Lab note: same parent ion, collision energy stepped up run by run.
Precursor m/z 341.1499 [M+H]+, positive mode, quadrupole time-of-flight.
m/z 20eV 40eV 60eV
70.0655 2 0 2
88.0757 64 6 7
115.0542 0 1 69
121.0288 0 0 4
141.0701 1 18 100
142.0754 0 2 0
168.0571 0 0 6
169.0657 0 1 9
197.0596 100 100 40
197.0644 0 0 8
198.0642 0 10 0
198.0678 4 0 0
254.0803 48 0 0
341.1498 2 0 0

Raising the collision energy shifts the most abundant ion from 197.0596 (C13H9O2+) to 141.0701 (C11H9+).
{"formula": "C19H20N2O4", "smiles": "O=C(NCC(=O)N1CCOCC1)c1ccc(Oc2ccccc2)cc1"}
